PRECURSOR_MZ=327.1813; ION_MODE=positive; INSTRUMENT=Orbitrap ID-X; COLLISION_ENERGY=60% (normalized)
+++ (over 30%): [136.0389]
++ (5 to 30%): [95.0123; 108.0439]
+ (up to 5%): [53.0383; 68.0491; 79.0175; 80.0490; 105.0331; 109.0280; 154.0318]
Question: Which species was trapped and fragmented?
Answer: [M+H]+
Question: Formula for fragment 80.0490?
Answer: C5H6N+
Question: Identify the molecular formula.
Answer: C18H22N4O2
Question: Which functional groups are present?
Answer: amide; methoxy; pyridine; piperidine; pyrrolidine; pyrazole
Question: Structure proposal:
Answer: COc1ncccc1C(=O)N1C2CCC1CC(n1cc(C)cn1)C2
